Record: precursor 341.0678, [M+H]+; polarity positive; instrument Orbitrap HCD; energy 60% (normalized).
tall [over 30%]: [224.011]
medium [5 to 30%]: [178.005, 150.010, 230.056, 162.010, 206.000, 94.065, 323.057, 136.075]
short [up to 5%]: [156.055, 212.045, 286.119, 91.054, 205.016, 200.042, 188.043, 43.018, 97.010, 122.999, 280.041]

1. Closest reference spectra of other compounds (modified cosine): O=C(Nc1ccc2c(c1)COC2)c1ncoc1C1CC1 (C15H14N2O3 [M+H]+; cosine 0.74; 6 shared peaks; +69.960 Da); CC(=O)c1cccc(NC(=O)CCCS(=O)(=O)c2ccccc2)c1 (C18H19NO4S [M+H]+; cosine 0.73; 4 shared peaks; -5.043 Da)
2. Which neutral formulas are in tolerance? C8H19ClF2N4O2S2 (-0.2 ppm), C18H13ClN2O3 (-2.8 ppm), C9H15ClFN6O3P (-3.1 ppm), C10H18FN4O2PS2 (+3.6 ppm), C9H20ClF2N2O3PS (+4.8 ppm); 58 CHNOPSFCl formulas within 5 ppm
3. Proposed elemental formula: C18H13ClN2O3
4. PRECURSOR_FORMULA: C18H14ClN2O3+
